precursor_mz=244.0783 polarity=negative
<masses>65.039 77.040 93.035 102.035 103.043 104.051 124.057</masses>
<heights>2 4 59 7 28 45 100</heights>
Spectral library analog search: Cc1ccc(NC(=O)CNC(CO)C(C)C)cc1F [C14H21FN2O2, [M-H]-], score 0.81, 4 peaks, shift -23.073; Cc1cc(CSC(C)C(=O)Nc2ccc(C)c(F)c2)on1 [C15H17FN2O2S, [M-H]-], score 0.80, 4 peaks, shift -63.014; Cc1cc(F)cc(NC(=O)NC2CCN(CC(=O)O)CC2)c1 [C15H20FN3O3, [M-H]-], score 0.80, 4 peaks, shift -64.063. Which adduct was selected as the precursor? [M-H]-. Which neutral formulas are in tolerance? C5H14F2N5O2P (+1.1 ppm), C14H12FNO2 (+1.5 ppm), C6H16FN3O4S (+4.2 ppm), C7H9F2N7O (+7.8 ppm), C9H15N3O3S (+8.8 ppm); 17 CHNOPSFCl formulas within 10 ppm. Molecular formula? C14H12FNO2. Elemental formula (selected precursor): C14H11FNO2-. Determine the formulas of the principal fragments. 124.057 C7H7FN-; 103.043 C7H5N-; 102.035 C7H4N-; 77.040 C6H5-. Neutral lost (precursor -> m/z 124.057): C7H4O2. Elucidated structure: c1ccc(C(=O)Nc2ccc(C)c(F)c2)c(O)c1. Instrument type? Bruker timsTOF Pro 2. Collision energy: 60 eV. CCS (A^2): 152.3.
